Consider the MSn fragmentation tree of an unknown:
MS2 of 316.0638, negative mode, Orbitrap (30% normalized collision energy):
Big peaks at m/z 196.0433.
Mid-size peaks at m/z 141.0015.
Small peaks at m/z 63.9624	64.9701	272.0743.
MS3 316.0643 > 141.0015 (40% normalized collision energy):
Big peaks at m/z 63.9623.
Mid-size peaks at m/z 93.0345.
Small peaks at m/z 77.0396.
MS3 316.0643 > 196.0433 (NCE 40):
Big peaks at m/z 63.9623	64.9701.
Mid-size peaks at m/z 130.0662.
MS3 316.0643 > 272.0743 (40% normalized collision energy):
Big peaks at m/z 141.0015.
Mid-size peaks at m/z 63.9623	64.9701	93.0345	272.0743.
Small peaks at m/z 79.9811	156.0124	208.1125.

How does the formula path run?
C16H14NO4S- -(C10H9NO2)-> C6H5O2S-
C16H14NO4S- -(C7H4O2)-> C9H10NO2S-
C16H14NO4S- -(CO2)-> C15H14NO2S-
Adduct	[M-H]-
Formula	C16H15NO4S
Smiles	O=C(O)c1cccc(S(=O)(=O)N2CCc3ccccc3C2)c1
